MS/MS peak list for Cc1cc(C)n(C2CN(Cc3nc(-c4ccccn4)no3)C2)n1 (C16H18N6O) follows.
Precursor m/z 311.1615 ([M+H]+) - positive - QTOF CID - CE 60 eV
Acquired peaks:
**DOMINANT [30-100%]** 68.050 [C4H6N+] 78.034 [C5H4N+] 135.092 [C8H11N2+]
**INTERMEDIATE [5-30%]** 95.060 [C5H7N2+] 97.076 [C5H9N2+] 105.045 [C6H5N2+] 109.076 [C6H9N2+] 111.055 120.056 [C6H6N3+] 121.076 [C7H9N2+]
Collision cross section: 168.4
